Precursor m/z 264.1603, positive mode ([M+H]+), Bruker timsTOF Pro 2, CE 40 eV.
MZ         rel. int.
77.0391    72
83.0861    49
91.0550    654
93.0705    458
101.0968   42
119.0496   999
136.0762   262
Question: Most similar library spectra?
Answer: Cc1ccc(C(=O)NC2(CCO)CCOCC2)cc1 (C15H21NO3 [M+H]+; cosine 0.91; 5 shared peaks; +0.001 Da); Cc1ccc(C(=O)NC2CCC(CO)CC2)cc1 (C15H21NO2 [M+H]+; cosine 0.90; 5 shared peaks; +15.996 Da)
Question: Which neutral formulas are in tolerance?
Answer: C12H22FNO4 (-1.0 ppm), C15H21NO3 (+3.3 ppm), C10H22ClN5O (+6.6 ppm), C12H25NO3S (-9.5 ppm); 9 CHNOPSFCl formulas within 10 ppm
Question: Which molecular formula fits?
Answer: C15H21NO3
Question: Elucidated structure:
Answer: Cc1cccc(C(=O)NC(C)(C)C(C)(C)C(=O)O)c1
